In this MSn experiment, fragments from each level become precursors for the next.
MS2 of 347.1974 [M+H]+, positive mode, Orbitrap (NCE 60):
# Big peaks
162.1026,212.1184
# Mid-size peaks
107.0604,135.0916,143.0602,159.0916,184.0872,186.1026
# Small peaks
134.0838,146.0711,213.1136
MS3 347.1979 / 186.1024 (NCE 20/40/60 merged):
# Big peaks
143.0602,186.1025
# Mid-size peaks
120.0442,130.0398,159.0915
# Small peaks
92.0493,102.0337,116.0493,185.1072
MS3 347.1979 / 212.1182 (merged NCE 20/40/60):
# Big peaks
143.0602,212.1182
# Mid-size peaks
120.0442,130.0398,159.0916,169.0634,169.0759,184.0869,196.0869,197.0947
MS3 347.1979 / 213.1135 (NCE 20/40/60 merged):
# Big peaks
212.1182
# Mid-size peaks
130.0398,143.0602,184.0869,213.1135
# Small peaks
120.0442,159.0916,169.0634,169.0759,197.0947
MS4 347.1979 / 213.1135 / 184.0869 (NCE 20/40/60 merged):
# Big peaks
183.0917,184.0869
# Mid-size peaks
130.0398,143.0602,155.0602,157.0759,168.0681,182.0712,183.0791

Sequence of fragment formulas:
C20H23N6+, minus C9H11N3 gives C11H12N3+
C20H23N6+, minus C7H9N3 gives C13H14N3+
C20H23N6+, minus C8H10N2 gives C12H13N4+, minus CH3N gives C11H10N3+
formula	C20H22N6
smiles	Cc1nc2ccccc2nc1N1CCN(c2ncnc3c2CCC3)CC1
